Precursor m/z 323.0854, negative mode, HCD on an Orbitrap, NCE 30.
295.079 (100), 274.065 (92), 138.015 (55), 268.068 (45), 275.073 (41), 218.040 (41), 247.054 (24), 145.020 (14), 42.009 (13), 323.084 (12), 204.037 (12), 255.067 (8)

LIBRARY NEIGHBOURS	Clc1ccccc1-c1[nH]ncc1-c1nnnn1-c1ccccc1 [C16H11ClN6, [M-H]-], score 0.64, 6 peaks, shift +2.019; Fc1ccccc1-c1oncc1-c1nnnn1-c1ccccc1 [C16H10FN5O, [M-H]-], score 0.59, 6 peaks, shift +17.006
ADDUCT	[M-H]-
FORMULA	C16H10F2N6
RDBE	14
GROUPS	benzene ring, pyrazole, aryl fluoride
SMILES	Fc1cc(F)cc(-c2[nH]ncc2-c2nnnn2-c2ccccc2)c1
